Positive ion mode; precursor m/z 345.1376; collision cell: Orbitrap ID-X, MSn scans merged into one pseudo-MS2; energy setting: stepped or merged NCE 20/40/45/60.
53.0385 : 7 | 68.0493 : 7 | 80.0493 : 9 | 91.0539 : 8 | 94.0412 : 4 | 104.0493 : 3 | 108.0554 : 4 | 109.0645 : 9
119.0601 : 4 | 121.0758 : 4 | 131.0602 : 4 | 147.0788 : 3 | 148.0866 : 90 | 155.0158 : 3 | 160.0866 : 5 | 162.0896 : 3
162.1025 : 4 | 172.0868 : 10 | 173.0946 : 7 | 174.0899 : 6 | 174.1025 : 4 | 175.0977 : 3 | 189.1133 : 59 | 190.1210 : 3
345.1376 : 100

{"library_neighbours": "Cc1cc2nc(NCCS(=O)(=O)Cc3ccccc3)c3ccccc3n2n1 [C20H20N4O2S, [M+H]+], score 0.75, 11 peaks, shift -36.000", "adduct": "[M+H]+", "neutral_mass": "344.1307", "candidate_formulas": "C17H20N4O2S (-1.1 ppm), C19H21ClN2O2 (+3.4 ppm), C14H21FN4O3S (-4.4 ppm); 32 CHNOPSFCl formulas within 5 ppm", "formula": "C17H20N4O2S", "groups": "sulfonamide; benzene ring; pyrazole; pyrimidine", "smiles": "Cc1cccc(S(=O)(=O)NCCCc2cnc3cc(C)nn3c2)c1"}
